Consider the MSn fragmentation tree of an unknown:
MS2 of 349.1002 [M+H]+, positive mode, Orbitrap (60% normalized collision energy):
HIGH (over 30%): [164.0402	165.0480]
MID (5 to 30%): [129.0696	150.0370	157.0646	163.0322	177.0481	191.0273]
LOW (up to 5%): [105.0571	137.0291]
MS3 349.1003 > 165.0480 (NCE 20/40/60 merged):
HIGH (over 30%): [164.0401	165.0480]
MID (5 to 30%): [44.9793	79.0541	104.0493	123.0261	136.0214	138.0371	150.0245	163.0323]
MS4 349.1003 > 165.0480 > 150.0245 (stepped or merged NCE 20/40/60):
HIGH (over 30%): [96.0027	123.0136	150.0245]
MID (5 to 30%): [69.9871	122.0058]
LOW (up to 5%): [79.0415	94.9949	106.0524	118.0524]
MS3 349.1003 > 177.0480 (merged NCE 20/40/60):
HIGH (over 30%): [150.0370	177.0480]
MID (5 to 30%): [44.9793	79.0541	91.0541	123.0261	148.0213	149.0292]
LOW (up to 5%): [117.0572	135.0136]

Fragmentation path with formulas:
C20H17N2O2S+ -(C12H8O2)-> C8H9N2S+ -(CH3)-> C7H6N2S+
C20H17N2O2S+ -(C11H8O2)-> C9H9N2S+
1. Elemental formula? C20H16N2O2S
2. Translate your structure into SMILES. Cc1ccc2nc(NC(=O)COc3cccc4ccccc34)sc2c1
